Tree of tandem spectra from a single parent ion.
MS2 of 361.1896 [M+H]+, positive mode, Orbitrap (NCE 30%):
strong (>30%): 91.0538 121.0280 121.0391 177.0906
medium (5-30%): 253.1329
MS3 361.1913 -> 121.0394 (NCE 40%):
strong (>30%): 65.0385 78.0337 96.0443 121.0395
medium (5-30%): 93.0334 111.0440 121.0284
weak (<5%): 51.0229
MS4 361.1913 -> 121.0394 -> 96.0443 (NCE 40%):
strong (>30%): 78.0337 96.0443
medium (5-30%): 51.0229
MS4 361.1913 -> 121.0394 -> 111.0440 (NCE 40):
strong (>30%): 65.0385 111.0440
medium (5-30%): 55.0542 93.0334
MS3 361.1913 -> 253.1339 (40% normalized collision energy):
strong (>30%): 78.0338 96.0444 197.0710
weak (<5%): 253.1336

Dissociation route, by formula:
C23H25N2O2+ -(C17H20O)-> C6H5N2O+
C23H25N2O2+ -(C7H8O)-> C16H17N2O+
Formula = C23H24N2O2
Smiles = CC(C)COc1ccc(C(=O)N(Cc2ccccc2)c2ccccn2)cc1
